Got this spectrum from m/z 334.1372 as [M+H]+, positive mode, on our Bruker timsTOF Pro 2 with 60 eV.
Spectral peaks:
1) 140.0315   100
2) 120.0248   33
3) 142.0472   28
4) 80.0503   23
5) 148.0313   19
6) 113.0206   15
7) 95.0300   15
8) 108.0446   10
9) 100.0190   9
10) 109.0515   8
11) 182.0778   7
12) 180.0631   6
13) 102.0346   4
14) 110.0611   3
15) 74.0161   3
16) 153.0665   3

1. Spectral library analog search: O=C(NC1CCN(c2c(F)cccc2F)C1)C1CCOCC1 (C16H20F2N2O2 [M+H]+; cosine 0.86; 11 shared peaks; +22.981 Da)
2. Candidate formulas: C17H17F2N3O2 (+3.1 ppm), C13H24N3O3PS (+7.0 ppm), C13H26Cl2FNO3 (+7.6 ppm), C16H19N3O5 (-7.6 ppm), C12H15F4N7 (-7.8 ppm); 52 CHNOPSFCl formulas within 10 ppm
3. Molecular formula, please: C17H17F2N3O2
4. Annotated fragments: 142.0472 C7H6F2N+, 140.0315 C7H4F2N+, 120.0248 C7H3FN+, 113.0206 C6H3F2+, 108.0446 C6H6NO+
5. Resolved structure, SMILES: Cn1ccc(C(=O)NC2CCN(c3c(F)cccc3F)C2)cc1=O
